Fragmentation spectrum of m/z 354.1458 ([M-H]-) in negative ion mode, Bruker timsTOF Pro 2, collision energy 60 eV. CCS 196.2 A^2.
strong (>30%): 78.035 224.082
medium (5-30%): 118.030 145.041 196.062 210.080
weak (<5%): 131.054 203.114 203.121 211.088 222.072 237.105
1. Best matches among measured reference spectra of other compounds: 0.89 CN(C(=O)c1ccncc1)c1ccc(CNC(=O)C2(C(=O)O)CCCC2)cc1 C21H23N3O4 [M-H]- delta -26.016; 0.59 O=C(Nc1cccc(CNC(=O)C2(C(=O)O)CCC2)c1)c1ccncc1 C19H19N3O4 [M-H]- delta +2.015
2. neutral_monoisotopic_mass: 355.1532
3. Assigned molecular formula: C19H21N3O4
4. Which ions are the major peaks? 224.082 C13H10N3O-, 118.030 C7H4NO-, 78.035 C5H4N-
5. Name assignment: 2,2-dimethyl-2-({[4-(N-methylpyridine-4-amido)phenyl]methyl}carbamoyl)acetic acid
6. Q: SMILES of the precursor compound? CN(C(=O)c1ccncc1)c1ccc(CNC(=O)C(C)(C)C(=O)O)cc1
